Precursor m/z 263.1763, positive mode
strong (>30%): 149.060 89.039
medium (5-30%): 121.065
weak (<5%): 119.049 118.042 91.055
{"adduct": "[M+H]+", "neutral_mass": "262.1681", "candidate_formulas": "C8H22N8S (+0.8 ppm), C15H22N2O2 (+3.4 ppm), C12H26N2O2S (-9.4 ppm); 8 CHNOPSFCl formulas within 10 ppm", "formula": "C15H22N2O2", "fragments": "149.060 C9H9O2+; 121.065 C8H9O+; 118.042 C8H6O+; 89.039 C7H5+", "diagnostic_ions": "91.055 = benzyl/tropylium", "smiles": "COCc1ccc(C(=O)N2CCCN(C)CC2)cc1", "instrument": "Bruker timsTOF Pro 2", "collision_energy": "40 eV"}
